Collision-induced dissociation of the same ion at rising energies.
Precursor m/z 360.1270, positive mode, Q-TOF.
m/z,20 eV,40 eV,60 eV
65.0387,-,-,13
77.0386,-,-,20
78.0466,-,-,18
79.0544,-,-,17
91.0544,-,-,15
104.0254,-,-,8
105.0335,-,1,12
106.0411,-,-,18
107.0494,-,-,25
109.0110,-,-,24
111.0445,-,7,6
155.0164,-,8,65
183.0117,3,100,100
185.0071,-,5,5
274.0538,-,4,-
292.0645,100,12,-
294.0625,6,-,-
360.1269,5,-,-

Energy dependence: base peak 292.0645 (C14H14NO4S+) at low CE -> 183.0117 (C8H7O3S+) at high CE.
Determine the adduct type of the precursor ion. [M+H]+
Elemental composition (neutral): C19H21NO4S
SMILES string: C1CCCC1Oc1cccc(NC(=O)c2cccc(S(C)(=O)=O)c2)c1
What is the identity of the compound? N-[3-(cyclopentyloxy)phenyl]-3-methanesulfonylbenzamide
